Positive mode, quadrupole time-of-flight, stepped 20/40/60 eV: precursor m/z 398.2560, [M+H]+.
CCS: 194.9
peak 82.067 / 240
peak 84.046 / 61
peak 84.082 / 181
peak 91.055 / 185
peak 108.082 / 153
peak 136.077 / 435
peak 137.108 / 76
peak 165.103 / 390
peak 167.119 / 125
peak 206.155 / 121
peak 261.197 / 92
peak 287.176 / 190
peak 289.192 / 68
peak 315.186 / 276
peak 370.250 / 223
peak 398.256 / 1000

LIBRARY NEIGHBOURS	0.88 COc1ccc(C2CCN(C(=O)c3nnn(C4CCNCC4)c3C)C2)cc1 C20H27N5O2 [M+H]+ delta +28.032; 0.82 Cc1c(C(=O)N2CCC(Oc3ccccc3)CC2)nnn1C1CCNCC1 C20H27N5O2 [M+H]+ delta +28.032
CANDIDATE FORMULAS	C14H33ClFN9O (+1.7 ppm), C22H31N5O2 (+2.4 ppm), C18H39NO6S (-2.7 ppm), C20H41Cl2NO2 (-6.8 ppm), C27H31N3 (-7.7 ppm); 36 CHNOPSFCl formulas within 10 ppm
FORMULA	C22H31N5O2
SMILES	n1(C2CCNCC2)nnc(C(=O)N2CCC(OCCCc3ccccc3)C2)c1C
NAME	4-{5-methyl-4-[3-(3-phenylpropoxy)pyrrolidine-1-carbonyl]-1H-1,2,3-triazol-1-yl}piperidine
